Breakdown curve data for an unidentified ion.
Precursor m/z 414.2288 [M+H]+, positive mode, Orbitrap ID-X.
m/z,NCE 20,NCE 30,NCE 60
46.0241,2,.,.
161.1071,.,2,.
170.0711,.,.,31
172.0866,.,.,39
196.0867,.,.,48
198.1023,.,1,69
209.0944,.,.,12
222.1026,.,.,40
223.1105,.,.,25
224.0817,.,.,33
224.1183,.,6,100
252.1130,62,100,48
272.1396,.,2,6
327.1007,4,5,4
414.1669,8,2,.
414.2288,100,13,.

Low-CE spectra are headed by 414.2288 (C25H28N5O+); high-CE spectra are headed by 224.1183 (C14H14N3+).
1. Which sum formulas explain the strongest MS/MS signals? 252.1130 C15H14N3O+, 224.1183 C14H14N3+, 224.0817 C13H10N3O+, 222.1026 C14H12N3+, 209.0944 C13H11N3+, 198.1023 C12H12N3+, 196.0867 C12H10N3+, 170.0711 C10H8N3+
2. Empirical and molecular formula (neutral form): C25H27N5O
3. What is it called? 2-[3-(4-PHENYLPIPERAZINE-1-CARBONYL)PHENYL]-3-(PYRROLIDIN-1-YL)PYRAZINE
4. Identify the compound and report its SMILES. O=C(c1cccc(-c2nccnc2N2CCCC2)c1)N1CCN(c2ccccc2)CC1
